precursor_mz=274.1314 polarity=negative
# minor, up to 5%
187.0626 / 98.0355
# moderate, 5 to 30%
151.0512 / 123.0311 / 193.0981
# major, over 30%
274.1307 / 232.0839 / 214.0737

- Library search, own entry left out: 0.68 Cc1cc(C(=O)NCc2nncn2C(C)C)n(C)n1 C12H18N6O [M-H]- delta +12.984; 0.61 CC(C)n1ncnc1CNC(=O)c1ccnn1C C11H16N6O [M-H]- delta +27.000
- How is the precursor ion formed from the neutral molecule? [M-H]-
- What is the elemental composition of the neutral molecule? C13H17N5O2
- Which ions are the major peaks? 232.0839 C10H10N5O2-; 214.0737 C10H8N5O-; 193.0981 C10H13N2O2-; 151.0512 C7H7N2O2-; 123.0311 C4H3N4O-
- how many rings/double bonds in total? 8
- Putative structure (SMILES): CCCOc1nc(C)ccc1C(=O)NCc1nnc[nH]1
- Instrument: Bruker timsTOF Pro 2
- Energy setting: 20 eV
- CCS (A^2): 168.2
